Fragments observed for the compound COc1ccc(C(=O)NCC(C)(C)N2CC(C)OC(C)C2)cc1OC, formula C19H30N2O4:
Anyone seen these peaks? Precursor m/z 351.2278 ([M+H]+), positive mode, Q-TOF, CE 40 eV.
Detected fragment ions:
116.107:4 137.060:5 165.055:100 236.129:3
Collision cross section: 192.5
